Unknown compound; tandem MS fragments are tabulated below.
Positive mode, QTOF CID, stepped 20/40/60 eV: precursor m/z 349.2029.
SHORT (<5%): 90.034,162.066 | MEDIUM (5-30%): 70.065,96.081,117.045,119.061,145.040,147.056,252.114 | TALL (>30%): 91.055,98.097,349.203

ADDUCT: [M+H]+
NEUTRAL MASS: 348.1950
FRAGMENTS: 252.114 C15H14N3O+, 147.056 C8H7N2O+, 145.040 C8H5N2O+, 117.045 C7H5N2+, 98.097 C6H12N+, 96.081 C6H10N+, 91.055 C7H7+, 70.065 C4H8N+
DIAGNOSTIC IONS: 91.055 = benzyl/tropylium
FORMULA: C21H24N4O
SMILES: c1(C(=O)N(Cc2ccccc2)C2CCN(C)CC2)ccc2nccn2c1
